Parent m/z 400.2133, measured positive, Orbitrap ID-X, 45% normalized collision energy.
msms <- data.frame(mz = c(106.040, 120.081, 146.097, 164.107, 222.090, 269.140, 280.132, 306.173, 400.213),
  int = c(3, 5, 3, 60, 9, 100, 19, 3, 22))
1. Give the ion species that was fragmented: [M+H]+
2. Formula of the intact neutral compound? C24H25N5O
3. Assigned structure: c1(Nc2cc(C)cc(C)c2)c(-c2ccc(N3CCOCC3)cc2)nc2cnccn12
4. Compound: N-(3,5-DIMETHYLPHENYL)-2-[4-(MORPHOLIN-4-YL)PHENYL]IMIDAZO[1,2-A]PYRAZIN-3-AMINE
